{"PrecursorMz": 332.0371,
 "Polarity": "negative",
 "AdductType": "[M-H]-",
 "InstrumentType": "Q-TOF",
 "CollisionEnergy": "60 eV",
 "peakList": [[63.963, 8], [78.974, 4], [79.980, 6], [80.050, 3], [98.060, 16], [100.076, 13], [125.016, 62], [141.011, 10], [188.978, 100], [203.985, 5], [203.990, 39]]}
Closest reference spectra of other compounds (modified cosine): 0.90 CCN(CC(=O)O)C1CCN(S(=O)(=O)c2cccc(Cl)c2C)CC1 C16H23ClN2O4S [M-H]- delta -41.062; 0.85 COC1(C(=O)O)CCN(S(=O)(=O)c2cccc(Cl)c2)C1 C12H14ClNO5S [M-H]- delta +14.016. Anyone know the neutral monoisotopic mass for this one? 333.0438. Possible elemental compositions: C13H16ClNO5S (+1.8 ppm), C11H12FN3O6S (+3.9 ppm), C8H17Cl2N5O3S (+4.4 ppm), C22H7NO3 (+5.4 ppm); 91 CHNOPSFCl formulas within 10 ppm. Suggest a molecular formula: C13H16ClNO5S. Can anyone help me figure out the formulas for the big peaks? 203.990 C7H7ClNO2S-, 188.978 C7H6ClO2S-, 125.016 C7H6Cl-. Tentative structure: Cc1c(Cl)cc(S(=O)(=O)N2CCC(O)C2C)cc1C(=O)O. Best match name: rac-3-chloro-5-{[(2R,3R)-3-hydroxy-2-methylpyrrolidin-1-yl]sulfonyl}-2-methylbenzoic acid.
